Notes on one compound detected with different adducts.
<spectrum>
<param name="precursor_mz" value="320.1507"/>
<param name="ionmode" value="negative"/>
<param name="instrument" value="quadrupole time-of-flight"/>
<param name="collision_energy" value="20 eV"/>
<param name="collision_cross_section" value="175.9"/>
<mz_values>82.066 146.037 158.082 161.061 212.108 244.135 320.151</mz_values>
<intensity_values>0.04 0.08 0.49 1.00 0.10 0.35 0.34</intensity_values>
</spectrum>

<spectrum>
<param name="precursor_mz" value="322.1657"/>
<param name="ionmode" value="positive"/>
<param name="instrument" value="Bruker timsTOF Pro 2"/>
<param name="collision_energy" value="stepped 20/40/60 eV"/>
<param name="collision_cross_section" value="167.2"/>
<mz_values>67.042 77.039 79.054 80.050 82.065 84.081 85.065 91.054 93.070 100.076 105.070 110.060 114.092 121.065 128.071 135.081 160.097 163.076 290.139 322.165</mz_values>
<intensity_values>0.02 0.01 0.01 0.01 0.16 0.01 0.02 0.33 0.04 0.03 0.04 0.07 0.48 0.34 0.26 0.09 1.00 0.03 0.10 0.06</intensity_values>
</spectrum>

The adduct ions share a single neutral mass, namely 321.1580 from 320.1507 as [M-H]-, 321.1584 from 322.1657 as [M+H]+.
- Suggest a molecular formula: C17H23NO5
- Major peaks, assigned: from the [M+H]+ precursor, 160.097 C7H14NO3+, 128.071 C6H10NO2+, 121.065 C8H9O+, 114.092 C6H12NO+, 91.054 C7H7+
- Molecular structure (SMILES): COc1ccccc1CCC(=O)N1CCCC1(COC)C(=O)O
